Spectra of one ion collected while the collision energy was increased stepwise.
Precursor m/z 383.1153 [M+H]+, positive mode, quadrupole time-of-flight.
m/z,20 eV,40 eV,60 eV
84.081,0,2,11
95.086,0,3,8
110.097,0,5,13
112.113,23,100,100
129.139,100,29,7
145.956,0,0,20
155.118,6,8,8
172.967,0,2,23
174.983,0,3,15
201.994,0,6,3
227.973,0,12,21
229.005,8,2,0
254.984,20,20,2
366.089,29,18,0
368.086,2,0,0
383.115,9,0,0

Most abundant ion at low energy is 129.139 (C7H17N2+); at high energy it is 112.113 (C7H14N+).
{"fragments": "366.089 C16H18Cl2N5O+, 254.984 C9H5Cl2N4O+, 145.956 C5H2Cl2N+, 129.139 C7H17N2+, 112.113 C7H14N+, 110.097 C7H12N+, 84.081 C5H10N+", "formula": "C16H20Cl2N6O", "name": "2-(aminomethyl)-N-[1-(3,5-dichloropyridin-2-yl)-1H-pyrazol-4-yl]-3-methylpiperidine-1-carboxamide", "smiles": "CC1CCCN(C(=O)Nc2cnn(-c3ncc(Cl)cc3Cl)c2)C1CN"}
